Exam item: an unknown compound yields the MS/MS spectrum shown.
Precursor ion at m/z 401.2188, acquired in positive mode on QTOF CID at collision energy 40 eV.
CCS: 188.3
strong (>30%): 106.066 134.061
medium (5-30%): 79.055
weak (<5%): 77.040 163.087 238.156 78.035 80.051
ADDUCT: [M+H]+
FORMULA: C21H28N4O4
SMILES: CCOC1(c2nc(C3CCCO3)no2)CCN(C(=O)c2cccn2C2CC2)CC1
NAME: 1-(1-cyclopropyl-1H-pyrrole-2-carbonyl)-4-ethoxy-4-{3-[(2R)-oxolan-2-yl]-1,2,4-oxadiazol-5-yl}piperidine
